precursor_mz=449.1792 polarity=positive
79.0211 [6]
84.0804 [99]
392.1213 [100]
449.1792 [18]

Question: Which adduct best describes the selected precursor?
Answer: [M+H]+
Question: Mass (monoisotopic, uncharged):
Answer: 448.1711
Question: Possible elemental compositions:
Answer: C20H20N10O3 (-0.1 ppm), C25H22F2N4O2 (+1.9 ppm), C21H27F3O7 (+2.3 ppm), C21H30F2O6S (-2.7 ppm), C17H27ClF2N8S (-3.7 ppm); 110 CHNOPSFCl formulas within 5 ppm
Question: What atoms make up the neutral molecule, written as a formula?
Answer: C25H22F2N4O2
Question: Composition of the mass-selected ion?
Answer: C25H23F2N4O2+
Question: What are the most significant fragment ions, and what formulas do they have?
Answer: 392.1213 C22H16F2N3O2+; 84.0804 C5H10N+
Question: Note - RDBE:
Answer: 16
Question: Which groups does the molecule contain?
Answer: tertiary amine, benzene ring, piperazine, pyrimidine, aryl fluoride
Question: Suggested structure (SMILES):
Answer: CN1CCN(c2nc3c(F)cccc3c(=O)n2-c2ccc(Oc3ccc(F)cc3)cc2)CC1
Question: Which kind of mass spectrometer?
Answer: Orbitrap ID-X
Question: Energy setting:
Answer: NCE 30%
